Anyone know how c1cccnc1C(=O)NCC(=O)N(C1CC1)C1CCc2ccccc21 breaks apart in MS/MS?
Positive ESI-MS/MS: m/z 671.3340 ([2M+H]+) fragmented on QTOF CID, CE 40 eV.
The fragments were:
163.050 100
203.084 48
165.101 46
Ion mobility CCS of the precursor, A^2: 237.5
